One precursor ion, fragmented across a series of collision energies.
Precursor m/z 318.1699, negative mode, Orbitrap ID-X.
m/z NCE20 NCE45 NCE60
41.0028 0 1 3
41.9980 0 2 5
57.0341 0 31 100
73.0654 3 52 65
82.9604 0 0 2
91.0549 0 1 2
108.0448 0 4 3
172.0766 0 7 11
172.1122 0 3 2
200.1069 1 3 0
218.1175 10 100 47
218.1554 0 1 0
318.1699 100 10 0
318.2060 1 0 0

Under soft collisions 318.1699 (C18H24NO4-) leads; under hard collisions 57.0341 (C3H5O-) leads.
adduct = [M-H]-
fragments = 218.1175 C13H16NO2-; 172.0766 C11H10NO-; 73.0654 C4H9O-; 57.0341 C3H5O-
formula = C18H25NO4
smiles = CC(C)(C)OC(=O)N1CCC(Cc2ccccc2)(C(=O)O)CC1
name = 4-Benzyl-1-(tert-butoxycarbonyl)piperidine-4-carboxylic acid
